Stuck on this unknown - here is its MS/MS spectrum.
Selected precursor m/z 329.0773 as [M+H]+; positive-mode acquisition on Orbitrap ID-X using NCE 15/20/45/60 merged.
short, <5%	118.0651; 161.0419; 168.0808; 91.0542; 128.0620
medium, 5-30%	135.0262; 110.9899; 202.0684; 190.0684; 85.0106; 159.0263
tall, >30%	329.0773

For [M+H]+ the neutral molecule weighs 329.0773 - 1.0073 = 328.0700.
Candidate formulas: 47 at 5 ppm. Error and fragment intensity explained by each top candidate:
C17H16N2OS2 -1.2 ppm, 100%
C14H14F2N2O3S +2.1 ppm, 100%
C10H13FN8S2 +3.5 ppm, 83%
Candidate C17H16N2OS2 preferred (-1.2 ppm, RDBE 11); candidates such as C14H14F2N2O3S achieve the same coverage only with more heteroatom kinds.
Assign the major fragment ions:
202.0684 C12H12NS+, loss of C5H5NOS
190.0684 C11H12NS+, loss of C6H5NOS
159.0263 C10H7S+, loss of C7H10N2OS
110.9899 C5H3OS+, loss of C12H14N2S
91.0542 C7H7+, loss of C10H10N2OS2
85.0106 C4H5S+, loss of C13H12N2OS
Cleaved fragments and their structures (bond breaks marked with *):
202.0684 *Cc1sc(-c2ccccc2C)nc1C
190.0684 *c1sc(-c2ccccc2C)nc1C
110.9899 *C(=O)c1ccsc1
91.0542 *c1ccccc1C
Hence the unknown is Cc1ccccc1-c1nc(C)c(CNC(=O)c2ccsc2)s1, corresponding to C17H16N2OS2.
